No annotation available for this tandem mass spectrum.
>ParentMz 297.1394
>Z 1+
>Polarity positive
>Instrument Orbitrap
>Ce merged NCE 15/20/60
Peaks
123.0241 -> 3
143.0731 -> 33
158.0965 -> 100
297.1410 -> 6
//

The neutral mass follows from [M+H]+ as 297.1394 - 1.0073 = 296.1321 Da.
formula_candidates=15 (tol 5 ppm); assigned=C18H17FN2O; error=-1.2 ppm; rdbe=11
Breaking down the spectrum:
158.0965 C11H12N+, loss of C7H6FNO
143.0731 C10H9N+, loss of C8H9FNO
123.0241 C7H4FO+, loss of C11H14N2
Explained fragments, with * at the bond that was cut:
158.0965 *CCc1c(C)[nH]c2ccccc12
143.0731 *Cc1c(C)[nH]c2ccccc12
123.0241 *C(=O)c1ccccc1F
Class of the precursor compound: Indoles and derivatives / Indoles
The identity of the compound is Cc1[nH]c2ccccc2c1CCNC(=O)c1ccccc1F, formula C18H17FN2O.
